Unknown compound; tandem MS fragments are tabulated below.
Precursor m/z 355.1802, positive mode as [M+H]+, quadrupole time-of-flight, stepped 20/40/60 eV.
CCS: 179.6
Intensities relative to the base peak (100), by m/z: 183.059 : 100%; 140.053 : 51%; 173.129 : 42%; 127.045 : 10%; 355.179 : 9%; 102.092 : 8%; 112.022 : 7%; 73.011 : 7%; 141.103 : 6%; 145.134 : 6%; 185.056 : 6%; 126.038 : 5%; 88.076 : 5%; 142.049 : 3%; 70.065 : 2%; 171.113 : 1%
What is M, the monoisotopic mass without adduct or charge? 354.1726
Fragment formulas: 183.059 C8H11N2OS+, 173.129 C8H17N2O2+, 140.053 C7H10NS+
If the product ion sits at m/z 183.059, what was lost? C8H16N2O2
Which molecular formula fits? C16H26N4O3S
Double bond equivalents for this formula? 6
Connectivity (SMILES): COCCN1CCCN(C(=O)NCC(C)c2ncc(C)s2)CC1=O
